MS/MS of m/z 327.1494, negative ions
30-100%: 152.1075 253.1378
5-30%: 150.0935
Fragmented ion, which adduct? [M+HCOO]-
Best-fit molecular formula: C13H22N4OS
Calculated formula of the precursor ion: C14H23N4O3S-
Connectivity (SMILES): C1CCCC(NCc2csnn2)(C(=O)NCCC)C1
Which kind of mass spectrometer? Bruker timsTOF Pro 2
CE: stepped 20/40/60 eV
CCS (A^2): 176.4
